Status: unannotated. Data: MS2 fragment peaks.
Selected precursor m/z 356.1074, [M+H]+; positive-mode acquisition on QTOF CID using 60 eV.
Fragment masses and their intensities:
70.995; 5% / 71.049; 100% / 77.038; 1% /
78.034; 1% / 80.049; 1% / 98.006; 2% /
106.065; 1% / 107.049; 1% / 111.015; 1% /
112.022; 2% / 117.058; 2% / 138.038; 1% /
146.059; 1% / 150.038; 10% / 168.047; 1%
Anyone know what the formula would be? C18H17N3O3S
Output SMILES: c1cnc(Oc2cccc(OCc3csc(C4CCCO4)n3)c2)nc1
